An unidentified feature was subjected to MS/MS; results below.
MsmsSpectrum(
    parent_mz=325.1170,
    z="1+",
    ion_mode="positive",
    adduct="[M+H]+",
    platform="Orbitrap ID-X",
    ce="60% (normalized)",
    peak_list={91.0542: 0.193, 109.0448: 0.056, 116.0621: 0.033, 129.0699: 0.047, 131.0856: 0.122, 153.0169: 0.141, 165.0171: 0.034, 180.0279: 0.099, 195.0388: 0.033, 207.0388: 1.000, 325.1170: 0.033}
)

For [M+H]+ the neutral molecule weighs 325.1170 - 1.0073 = 324.1097.
32 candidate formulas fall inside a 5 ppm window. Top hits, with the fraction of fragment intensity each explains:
C19H17FN2S +0.2 ppm, 100%
C11H13FN8O3 +0.8 ppm, 100%
C9H15F3N8S +1.5 ppm, 100%
C16H18F2N2OS -3.3 ppm, 100%
C9H18FN6O4P -4.3 ppm, 100%
Equally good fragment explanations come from C19H17FN2S and C11H13FN8O3. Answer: C19H17FN2S, with +0.2 ppm error and RDBE 12.
Reading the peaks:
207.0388 C10H8FN2S+, loss of C9H10
180.0279 C9H7FNS+, loss of C10H11N
131.0856 C10H11+, loss of C9H7FN2S
109.0448 C7H6F+, loss of C12H12N2S; fluorobenzyl
91.0542 C7H7+, loss of C12H11FN2S; benzyl/tropylium
Identified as 4-(4-fluorophenyl)-2-(3-phenylpyrrolidin-1-yl)-1,3-thiazole (C19H17FN2S); SMILES: Fc1ccc(-c2csc(N3CCC(c4ccccc4)C3)n2)cc1
